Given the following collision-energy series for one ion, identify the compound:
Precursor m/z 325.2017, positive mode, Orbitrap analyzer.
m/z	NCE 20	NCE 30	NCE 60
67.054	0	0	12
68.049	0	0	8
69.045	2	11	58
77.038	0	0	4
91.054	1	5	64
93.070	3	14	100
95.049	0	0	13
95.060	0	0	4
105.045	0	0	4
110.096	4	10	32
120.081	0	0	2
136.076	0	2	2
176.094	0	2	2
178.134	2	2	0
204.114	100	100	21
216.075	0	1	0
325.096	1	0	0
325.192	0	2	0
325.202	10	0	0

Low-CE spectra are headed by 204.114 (C11H14N3O+); high-CE spectra are headed by 93.070 (C7H9+).
Adduct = [M+H]+
Fragments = 204.114 C11H14N3O+; 110.096 C7H12N+; 95.049 C6H7O+; 93.070 C7H9+; 91.054 C7H7+; 69.045 C3H5N2+; 67.054 C5H7+
Formula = C19H24N4O
Smiles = Cc1ccc(NC(=O)N2C3CCC2CC(n2cccn2)C3)cc1C
